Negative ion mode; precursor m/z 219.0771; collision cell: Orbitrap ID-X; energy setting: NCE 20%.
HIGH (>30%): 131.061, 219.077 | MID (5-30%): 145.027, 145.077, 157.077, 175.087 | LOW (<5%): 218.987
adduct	[M-H]-
neutral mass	220.0848
formula	C11H12N2O3
fragments	175.087 C10H11N2O-; 157.077 C10H9N2-; 131.061 C8H7N2-
smiles	Cc1nc2cc(C(=O)O)ccc2n1CCO
